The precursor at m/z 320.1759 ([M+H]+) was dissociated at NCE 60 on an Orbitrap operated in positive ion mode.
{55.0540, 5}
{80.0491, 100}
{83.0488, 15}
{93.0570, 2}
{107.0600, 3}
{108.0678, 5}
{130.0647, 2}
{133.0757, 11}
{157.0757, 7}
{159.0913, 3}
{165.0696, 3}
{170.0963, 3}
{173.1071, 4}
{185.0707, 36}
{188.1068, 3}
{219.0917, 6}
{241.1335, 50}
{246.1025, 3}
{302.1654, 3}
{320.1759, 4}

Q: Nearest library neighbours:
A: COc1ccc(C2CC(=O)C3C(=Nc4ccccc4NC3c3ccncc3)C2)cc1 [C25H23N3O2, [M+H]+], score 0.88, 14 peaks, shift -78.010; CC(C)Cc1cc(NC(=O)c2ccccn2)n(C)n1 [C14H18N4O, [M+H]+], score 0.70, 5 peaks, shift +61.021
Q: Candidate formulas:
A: C12H23ClFN7 (-0.4 ppm), C20H21N3O (+0.5 ppm), C12H22F5N3O (+1.0 ppm), C12H25N5O3S (+2.5 ppm); 11 CHNOPSFCl formulas within 5 ppm
Q: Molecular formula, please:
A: C20H21N3O
Q: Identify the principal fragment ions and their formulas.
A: 241.1335 C15H17N2O+, 185.0707 C11H9N2O+, 133.0757 C8H9N2+, 83.0488 C5H7O+, 80.0491 C5H6N+
Q: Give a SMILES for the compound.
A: CC1(C)CC(=O)C2=C(C1)Nc1ccccc1NC2c1ccccn1
